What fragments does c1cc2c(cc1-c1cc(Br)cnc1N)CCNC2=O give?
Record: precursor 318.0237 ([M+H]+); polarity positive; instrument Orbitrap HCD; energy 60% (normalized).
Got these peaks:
strong (>30%): 179.073 181.076 195.092 258.986 259.994
medium (5-30%): 178.065 196.100 238.098 257.991 262.010 275.018 318.024
